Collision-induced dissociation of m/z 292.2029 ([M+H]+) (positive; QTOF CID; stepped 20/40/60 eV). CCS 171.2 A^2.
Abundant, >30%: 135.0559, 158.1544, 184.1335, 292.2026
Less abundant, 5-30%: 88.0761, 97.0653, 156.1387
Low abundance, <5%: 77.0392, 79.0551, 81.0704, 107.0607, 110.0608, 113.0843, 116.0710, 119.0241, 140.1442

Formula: C16H25N3O2
Smiles: CCCN(CC1CCCCO1)C(=O)Nc1ccncc1C
